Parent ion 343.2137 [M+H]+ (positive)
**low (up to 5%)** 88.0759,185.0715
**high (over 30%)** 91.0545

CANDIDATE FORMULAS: C12H26N10S (+0.5 ppm), C19H26N4O2 (+2.5 ppm), C9H24F2N10O2 (+3.6 ppm), C14H24F2N8 (-8.1 ppm); 33 CHNOPSFCl formulas within 10 ppm
FORMULA: C19H26N4O2
PRECURSOR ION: C19H27N4O2+
DIAGNOSTIC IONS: 91.0545 = benzyl/tropylium
SMILES: CC(C)(CNC(=O)c1cnn(Cc2ccccc2)c1)N1CCOCC1
INSTRUMENT: Bruker timsTOF Pro 2
COLLISION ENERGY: 60 eV
CCS: 189.5
